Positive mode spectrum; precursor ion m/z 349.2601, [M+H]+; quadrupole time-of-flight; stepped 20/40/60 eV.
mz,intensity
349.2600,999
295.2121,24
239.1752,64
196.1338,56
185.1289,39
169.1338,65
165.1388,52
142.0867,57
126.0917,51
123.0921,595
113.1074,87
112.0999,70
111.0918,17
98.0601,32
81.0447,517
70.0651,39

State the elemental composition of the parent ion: C19H33N4O2+
Based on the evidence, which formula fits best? C19H32N4O2
Substructure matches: amide; tertiary amine; imidazole
Give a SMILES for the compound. CC(OCC1CC1)C(=O)N1CCCN(Cc2nccn2C(C)C)CC1
Assigned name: 2-(cyclopropylmethoxy)-1-(4-{[1-(propan-2-yl)-1H-imidazol-2-yl]methyl}-1,4-diazepan-1-yl)propan-1-one
